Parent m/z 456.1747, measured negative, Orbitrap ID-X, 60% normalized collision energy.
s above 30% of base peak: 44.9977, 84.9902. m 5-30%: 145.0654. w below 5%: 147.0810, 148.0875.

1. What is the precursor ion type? [M+HCOO]-
2. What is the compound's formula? C20H24F3N3O3
3. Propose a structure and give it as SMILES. Cc1c(CCC(=O)NC2(c3cccc(OC(F)(F)F)c3)CCOCC2)cnn1C
